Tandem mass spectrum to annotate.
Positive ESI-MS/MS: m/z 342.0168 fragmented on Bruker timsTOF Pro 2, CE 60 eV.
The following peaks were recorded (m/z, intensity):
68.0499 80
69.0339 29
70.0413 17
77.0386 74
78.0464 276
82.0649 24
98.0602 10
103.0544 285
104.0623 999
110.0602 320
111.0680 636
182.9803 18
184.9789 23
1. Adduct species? [M+H]+
2. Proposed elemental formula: C14H16BrNO2S
3. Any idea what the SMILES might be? Cc1nc(CS(=O)C(C)c2cccc(Br)c2)oc1C
